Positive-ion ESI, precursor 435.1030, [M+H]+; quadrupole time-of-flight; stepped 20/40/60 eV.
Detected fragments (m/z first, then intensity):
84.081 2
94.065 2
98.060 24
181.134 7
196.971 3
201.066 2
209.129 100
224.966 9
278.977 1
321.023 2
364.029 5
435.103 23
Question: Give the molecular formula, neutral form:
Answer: C19H23BrN4O3
Question: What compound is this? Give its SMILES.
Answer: O=C1CN(C(=O)C2CCCN(C(=O)N3CCCC3)C2)c2ccc(Br)cc2N1
